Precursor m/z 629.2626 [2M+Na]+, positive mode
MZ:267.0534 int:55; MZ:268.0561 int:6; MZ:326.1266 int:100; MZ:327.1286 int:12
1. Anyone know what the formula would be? C11H21N5O3S
2. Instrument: Bruker timsTOF Pro 2
3. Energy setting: 40 eV
4. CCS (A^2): 226.1
